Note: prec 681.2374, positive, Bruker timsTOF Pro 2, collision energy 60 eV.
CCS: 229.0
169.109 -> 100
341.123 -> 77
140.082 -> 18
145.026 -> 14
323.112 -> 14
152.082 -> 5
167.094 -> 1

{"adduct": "[2M+H]+", "neutral_mass": "340.1147", "formula": "C15H15F3N4O2", "fragments": "169.109 C7H13N4O+; 152.082 C7H10N3O+; 145.026 C7H4F3+; 140.082 C6H10N3O+", "smiles": "O=C(Cc1cc(F)c(F)cc1F)N1CCCC(c2nc(=O)[nH][nH]2)C1"}
